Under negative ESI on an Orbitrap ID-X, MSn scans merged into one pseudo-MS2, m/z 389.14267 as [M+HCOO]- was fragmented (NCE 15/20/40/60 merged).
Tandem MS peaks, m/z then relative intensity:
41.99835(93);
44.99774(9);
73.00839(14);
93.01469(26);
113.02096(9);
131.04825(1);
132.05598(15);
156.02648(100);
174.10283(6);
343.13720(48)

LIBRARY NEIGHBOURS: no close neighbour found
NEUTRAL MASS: 344.1449
FORMULA: C18H18F2N4O
PRECURSOR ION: C19H19F2N4O3-
FRAGMENTS: 343.13720 C18H17F2N4O-; 174.10283 C10H12N3-; 156.02648 C7H4F2NO-; 132.05598 C7H6N3-; 113.02096 C6H3F2-; 93.01469 C6H2F-; 73.00839 C6H-; 41.99835 CNO-
SMILES: CCCn1c(CCNC(=O)c2cc(F)cc(F)c2)nc2cccnc21
NAME: 3,5-DIFLUORO-N-(2-{3-PROPYL-3H-IMIDAZO[4,5-B]PYRIDIN-2-YL}ETHYL)BENZAMIDE
